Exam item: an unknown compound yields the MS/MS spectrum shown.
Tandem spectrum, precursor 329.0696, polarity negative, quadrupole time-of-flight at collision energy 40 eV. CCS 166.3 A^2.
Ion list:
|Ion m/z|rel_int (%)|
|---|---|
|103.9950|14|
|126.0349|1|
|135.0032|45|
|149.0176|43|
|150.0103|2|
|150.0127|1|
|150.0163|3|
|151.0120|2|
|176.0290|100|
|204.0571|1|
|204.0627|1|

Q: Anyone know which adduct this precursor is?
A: [M-H]-
Q: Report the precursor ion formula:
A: C13H12F3N4OS-
Q: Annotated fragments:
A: 176.0290 C8H6N3S-; 149.0176 C7H5N2S-; 103.9950 C3F2NO-
Q: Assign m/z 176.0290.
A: C8H6N3S-
Q: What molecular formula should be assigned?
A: C13H13F3N4OS
Q: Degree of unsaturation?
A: 8
Q: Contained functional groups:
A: amide; pyrrolidine; thiophene; pyrimidine; trifluoromethyl
Q: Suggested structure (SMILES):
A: O=C(NCC(F)(F)F)C1CCCN1c1ncnc2ccsc12
